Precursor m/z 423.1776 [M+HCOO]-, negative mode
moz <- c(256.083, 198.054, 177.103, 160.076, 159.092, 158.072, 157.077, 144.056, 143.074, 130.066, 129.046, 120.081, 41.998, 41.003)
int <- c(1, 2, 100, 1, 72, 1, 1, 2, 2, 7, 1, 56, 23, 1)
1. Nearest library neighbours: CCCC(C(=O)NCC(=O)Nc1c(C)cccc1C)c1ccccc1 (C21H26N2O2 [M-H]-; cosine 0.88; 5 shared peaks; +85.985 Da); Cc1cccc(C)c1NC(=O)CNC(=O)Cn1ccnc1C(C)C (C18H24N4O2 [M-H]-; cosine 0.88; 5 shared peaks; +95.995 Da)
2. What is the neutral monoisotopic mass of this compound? 378.1804
3. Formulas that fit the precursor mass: C20H30N2OS2 (-1.5 ppm), C16H27FN2O7 (-2.2 ppm), C20H22N6O2 (-2.7 ppm), C21H31O2PS (+3.1 ppm); 41 CHNOPSFCl formulas within 5 ppm
4. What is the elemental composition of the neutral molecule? C20H22N6O2
5. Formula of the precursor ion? C21H23N6O4-
6. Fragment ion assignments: 177.103 C10H13N2O-, 159.092 C10H11N2-, 130.066 C9H8N-, 120.081 C8H10N-, 41.998 CNO-
7. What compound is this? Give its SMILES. O=C(CNC(=O)NCc1ccnc(-n2ccnc2)c1)Nc1c(C)cccc1C
8. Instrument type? Orbitrap ID-X
9. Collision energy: NCE 60
